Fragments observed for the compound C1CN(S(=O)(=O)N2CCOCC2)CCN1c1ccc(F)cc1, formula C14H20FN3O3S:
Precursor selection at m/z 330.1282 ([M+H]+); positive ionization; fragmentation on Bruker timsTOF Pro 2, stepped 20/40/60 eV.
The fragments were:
95.030   2 C6H4F+
122.041   5 C7H5FN+
123.048   4
124.056   2 C7H7FN+
136.057   3 C8H7FN+
138.072   100 C8H9FN+
150.072   5 C9H9FN+
152.088   6 C9H11FN+
179.099   90 C10H12FN2+
243.060   45 C10H12FN2O2S+
245.057   3
330.128   20 C14H21FN3O3S+
CCS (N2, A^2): 170.6
